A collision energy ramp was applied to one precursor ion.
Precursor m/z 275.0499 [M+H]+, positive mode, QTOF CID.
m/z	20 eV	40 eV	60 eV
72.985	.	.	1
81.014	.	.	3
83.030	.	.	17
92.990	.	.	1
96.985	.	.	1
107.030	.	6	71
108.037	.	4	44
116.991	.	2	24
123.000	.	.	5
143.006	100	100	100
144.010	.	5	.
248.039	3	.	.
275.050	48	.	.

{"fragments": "143.006 C7H5ClF+; 108.037 C7H5F+; 107.030 C7H4F+", "formula": "C13H8ClFN4", "smiles": "N#Cc1cnn2ccn(Cc3cc(F)ccc3Cl)c12"}
